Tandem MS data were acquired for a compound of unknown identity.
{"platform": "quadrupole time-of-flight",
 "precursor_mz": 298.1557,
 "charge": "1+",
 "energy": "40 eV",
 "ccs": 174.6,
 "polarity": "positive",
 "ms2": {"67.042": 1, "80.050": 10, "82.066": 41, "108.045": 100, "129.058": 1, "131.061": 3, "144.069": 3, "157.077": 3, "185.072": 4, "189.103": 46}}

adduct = [M+H]+
formula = C17H19N3O2
rdbe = 10
smiles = COCCn1ccc2cc(NC(=O)c3cccn3C)ccc21
